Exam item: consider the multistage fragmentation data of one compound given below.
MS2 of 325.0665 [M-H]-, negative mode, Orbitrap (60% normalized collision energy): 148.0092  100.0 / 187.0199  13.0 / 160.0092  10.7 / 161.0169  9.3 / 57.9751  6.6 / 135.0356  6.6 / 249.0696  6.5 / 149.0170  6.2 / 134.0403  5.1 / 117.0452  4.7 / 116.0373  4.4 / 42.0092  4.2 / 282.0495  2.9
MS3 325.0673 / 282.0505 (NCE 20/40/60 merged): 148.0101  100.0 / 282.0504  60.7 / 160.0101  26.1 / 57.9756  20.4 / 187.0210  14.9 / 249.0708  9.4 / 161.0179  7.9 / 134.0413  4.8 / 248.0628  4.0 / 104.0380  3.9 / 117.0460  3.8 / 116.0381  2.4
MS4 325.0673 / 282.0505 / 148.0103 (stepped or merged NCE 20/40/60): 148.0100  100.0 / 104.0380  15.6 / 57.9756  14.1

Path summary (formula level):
C15H10FN6S-, minus HN3 gives C15H9FN3S-, minus C8H5FN gives C7H4N2S-
What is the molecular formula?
C15H11FN6S
Structure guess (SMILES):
Fc1ccc(-n2nnnc2CSc2nc3ccccc3[nH]2)cc1
Any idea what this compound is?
1H-benzimidazol-2-yl [1-(4-fluorophenyl)-1H-tetraazol-5-yl]methyl sulfide
